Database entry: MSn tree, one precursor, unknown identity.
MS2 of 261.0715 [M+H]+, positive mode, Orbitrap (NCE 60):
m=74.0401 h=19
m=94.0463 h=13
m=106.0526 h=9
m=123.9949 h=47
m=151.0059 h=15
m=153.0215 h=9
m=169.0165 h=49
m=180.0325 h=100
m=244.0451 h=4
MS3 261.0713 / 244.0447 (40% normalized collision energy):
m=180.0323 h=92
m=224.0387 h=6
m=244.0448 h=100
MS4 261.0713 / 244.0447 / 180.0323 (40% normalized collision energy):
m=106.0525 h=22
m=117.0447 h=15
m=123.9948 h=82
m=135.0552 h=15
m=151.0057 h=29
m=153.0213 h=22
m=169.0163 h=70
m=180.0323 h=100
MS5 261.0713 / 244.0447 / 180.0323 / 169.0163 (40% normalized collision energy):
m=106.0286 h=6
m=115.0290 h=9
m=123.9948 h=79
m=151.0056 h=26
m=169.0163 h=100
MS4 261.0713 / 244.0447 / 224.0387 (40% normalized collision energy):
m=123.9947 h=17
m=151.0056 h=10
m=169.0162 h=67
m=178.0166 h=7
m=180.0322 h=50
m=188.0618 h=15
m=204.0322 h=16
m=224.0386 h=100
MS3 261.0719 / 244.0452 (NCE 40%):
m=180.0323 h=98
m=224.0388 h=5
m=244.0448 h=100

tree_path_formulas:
C10H12ClF2N4+, minus H3N gives C10H9ClF2N3+, minus C2H2F2 gives C8H7ClN3+
C10H12ClF2N4+, minus H3N gives C10H9ClF2N3+, minus FH gives C10H8ClFN3+
{"formula": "C10H11ClF2N4", "smiles": "Cc1nc(NCC(F)(F)CN)c(Cl)cc1C#N"}
